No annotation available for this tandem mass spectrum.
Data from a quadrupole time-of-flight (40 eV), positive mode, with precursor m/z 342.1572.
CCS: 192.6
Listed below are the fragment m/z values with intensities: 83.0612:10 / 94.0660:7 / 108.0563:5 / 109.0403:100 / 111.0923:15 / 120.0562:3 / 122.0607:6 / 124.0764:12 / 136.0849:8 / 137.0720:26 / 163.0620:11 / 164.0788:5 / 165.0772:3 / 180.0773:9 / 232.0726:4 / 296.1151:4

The [M+H]+ assignment implies a neutral mass of 342.1572 - 1.0073 = 341.1499 Da.
Only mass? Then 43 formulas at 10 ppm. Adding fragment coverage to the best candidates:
C14H20FN5O4 0.0 ppm, 100%
C15H24N3O4P -1.5 ppm, 100%
C16H24ClN3O3 -2.0 ppm, 98%
C17H19N5O3 +3.3 ppm, 100%
C11H20N9O2P +6.3 ppm, 100%
Candidate C17H19N5O3 preferred (+3.3 ppm, RDBE 11); candidates such as C14H20FN5O4 achieve the same coverage only with more heteroatom kinds.
Diagnostic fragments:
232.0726 C11H10N3O3+, loss of C6H10N2
163.0620 C7H7N4O+, loss of C10H13NO2
124.0764 C7H10NO+, loss of C10H10N4O2
122.0607 C7H8NO+, loss of C10H12N4O2
111.0923 C6H11N2+, loss of C11H9N3O3
94.0660 C6H8N+, loss of C11H12N4O3
83.0612 C4H7N2+, loss of C13H13N3O3
Substructure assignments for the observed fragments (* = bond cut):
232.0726 *c1nc(CC(=O)Nc2ccccc2OC)no1
124.0764 *Nc1ccccc1OC
122.0607 *Nc1ccccc1OC
111.0923 *c1cc(C)nn1CC
Confirmed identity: 2-[5-(1-ethyl-3-methyl-1H-pyrazol-5-yl)-1,2,4-oxadiazol-3-yl]-N-(2-methoxyphenyl)acetamide, C17H19N5O3, CCn1nc(C)cc1-c1nc(CC(=O)Nc2ccccc2OC)no1
